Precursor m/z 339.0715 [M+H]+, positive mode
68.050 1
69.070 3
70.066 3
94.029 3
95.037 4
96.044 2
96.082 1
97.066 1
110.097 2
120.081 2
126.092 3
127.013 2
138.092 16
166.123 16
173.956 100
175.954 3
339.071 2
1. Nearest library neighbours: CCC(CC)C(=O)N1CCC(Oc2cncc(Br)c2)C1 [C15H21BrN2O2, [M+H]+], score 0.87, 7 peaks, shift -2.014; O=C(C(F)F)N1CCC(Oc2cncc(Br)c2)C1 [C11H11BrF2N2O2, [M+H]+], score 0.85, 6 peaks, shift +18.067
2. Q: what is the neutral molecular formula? C15H19BrN2O2
3. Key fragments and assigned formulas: 173.956 C5H5BrNO+; 166.123 C10H16NO+; 138.092 C8H12NO+; 95.037 C5H5NO+; 94.029 C5H4NO+
4. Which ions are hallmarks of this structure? 70.066 = pyrrolinium (proline/pyrrolidine immonium)
5. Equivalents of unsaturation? 7
6. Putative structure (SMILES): CC1(C(=O)N2CCC(Oc3cncc(Br)c3)C2)CCC1
7. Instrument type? Bruker timsTOF Pro 2
8. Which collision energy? 40 eV
